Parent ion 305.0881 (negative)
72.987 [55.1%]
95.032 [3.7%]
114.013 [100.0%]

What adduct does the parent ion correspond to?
[M-H]-
Formula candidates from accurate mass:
C14H15FN4OS (+1.0 ppm), C11H16F2N4O2S (-2.7 ppm), C11H21F3O2S2 (+6.1 ppm), C11H19FN4OS2 (-10.0 ppm); 54 CHNOPSFCl formulas within 10 ppm
Determine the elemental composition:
C14H15FN4OS
Which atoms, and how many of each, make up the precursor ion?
C14H14FN4OS-
What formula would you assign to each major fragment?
114.013 C3H4N3S-, 95.032 C6H4F-
Report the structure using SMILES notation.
Cc1nnc(NC(=O)NC2(c3ccc(F)cc3)CCC2)s1
MS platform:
Bruker timsTOF Pro 2
Energy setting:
60 eV
CCS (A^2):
183.8
